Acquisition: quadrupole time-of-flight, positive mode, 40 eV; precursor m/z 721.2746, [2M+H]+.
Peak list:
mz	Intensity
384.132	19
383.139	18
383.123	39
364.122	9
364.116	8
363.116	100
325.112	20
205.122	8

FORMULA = C18H21ClN4O2
SMILES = c1ccnc(C(=O)N2CCCC2C(=O)N(C)Cc2cc(Cl)cn2C)c1
